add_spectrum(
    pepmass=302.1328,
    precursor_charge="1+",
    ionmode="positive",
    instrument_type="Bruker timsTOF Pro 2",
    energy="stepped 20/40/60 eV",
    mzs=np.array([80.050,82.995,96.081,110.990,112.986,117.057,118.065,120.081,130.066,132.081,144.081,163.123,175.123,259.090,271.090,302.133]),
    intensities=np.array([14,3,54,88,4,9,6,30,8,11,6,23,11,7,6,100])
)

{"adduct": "[M+H]+", "neutral_mass": "301.1249", "precursor_ion": "C16H20N3OS+", "formula": "C16H19N3OS", "rdbe": "9", "smiles": "CN1CCC(CNC(=O)c2cccs2)C1c1cccnc1", "name": "N-{[(2R,3S)-1-methyl-2-(pyridin-3-yl)pyrrolidin-3-yl]methyl}thiophene-2-carboxamide"}
